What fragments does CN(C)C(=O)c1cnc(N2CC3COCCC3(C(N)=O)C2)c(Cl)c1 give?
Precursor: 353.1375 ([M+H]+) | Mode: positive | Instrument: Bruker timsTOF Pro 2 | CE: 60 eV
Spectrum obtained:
169.017/100%; 212.059/97%; 155.001/36%; 139.990/34%; 111.995/33%; 207.032/29%; 183.033/27%; 167.001/24%; 79.055/24%; 72.045/22%; 77.040/22%; 221.049/19%
CCS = 183.4
